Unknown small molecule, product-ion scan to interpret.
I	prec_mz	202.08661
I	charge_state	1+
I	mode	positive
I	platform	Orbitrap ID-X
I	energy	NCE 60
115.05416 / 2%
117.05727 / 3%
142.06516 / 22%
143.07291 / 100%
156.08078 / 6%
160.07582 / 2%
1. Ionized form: [M+H]+
2. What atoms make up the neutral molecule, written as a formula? C12H11NO2
3. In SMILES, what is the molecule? O=C(O)CCc1ccc2cccnc2c1
4. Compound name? 3-(quinolin-7-yl)propanoic acid
